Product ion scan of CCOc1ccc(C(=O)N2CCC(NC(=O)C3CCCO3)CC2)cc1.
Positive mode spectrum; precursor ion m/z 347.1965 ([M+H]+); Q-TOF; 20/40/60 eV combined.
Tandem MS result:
149.0603 | 100 C9H9O2+; 121.0289 | 76 C7H5O2+; 93.0339 | 17 C6H5O+; 347.1970 | 10 C19H27N2O4+; 65.0391 | 2 C5H5+.
Collision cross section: 190.8
